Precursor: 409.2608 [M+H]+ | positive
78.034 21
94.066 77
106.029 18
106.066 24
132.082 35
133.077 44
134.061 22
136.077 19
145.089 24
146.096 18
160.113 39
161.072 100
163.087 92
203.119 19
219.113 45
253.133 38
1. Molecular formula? C24H32N4O2
2. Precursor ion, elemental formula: C24H33N4O2+
3. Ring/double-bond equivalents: 11
4. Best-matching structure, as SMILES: Cc1cccc(N2CCN(C(=O)c3ccc(N4CC(C)OC(C)C4)nc3)CC2)c1C
5. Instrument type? Bruker timsTOF Pro 2
6. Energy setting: 60 eV
7. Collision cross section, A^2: 220.0
